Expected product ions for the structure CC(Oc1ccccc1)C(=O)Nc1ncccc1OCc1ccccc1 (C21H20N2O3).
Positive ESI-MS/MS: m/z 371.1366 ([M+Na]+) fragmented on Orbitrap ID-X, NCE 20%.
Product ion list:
371.1360[100] (C21H20N2NaO3+), 280.0814[15] (C14H13N2NaO3+), 159.0159[11] (C6H4N2NaO2+), 132.0287[9] (C5H5N2NaO+), 278.1020[7] (C15H15N2NaO2+), 223.0837[7] (C12H12N2NaO+), 277.0951[4] (C15H14N2NaO2+)
